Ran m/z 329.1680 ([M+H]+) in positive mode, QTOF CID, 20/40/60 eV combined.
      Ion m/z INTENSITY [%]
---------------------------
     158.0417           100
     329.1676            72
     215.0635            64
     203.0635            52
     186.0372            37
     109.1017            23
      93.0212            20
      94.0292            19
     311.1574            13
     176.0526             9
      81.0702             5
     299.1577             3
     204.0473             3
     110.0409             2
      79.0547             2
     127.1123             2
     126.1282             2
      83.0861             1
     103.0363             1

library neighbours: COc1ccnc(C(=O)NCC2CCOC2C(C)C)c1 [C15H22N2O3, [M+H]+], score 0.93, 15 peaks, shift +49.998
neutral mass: 328.1598
formula: C16H22F2N2O3
groups: amide; pyridine
smiles: CC1CC(CCNC(=O)c2cccc(OCC(F)F)n2)CCO1
